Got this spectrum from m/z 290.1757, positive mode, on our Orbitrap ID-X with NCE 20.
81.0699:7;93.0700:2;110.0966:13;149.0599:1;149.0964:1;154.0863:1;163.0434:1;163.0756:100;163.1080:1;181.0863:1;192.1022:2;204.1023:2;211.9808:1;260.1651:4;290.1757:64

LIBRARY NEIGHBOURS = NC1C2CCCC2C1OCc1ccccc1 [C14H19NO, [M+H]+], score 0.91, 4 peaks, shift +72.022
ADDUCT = [M+H]+
CANDIDATE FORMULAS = C10H23N7OS (-0.2 ppm), C17H23NO3 (+2.2 ppm), C15H25F2NS (+2.9 ppm), C7H21F2N7O3 (+3.6 ppm); 5 CHNOPSFCl formulas within 5 ppm
FORMULA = C17H23NO3
FRAGMENTS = 260.1651 C16H22NO2+, 163.0756 C10H11O2+, 110.0966 C7H12N+, 81.0699 C6H9+
NEUTRAL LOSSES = CH2O (formaldehyde) to 260.1651
NAME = 7-(3-ethoxy-4-methylbenzoyl)-1-oxa-7-azaspiro[3.5]nonane
SMILES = CCOc1cc(C(=O)N2CCC3(CCO3)CC2)ccc1C
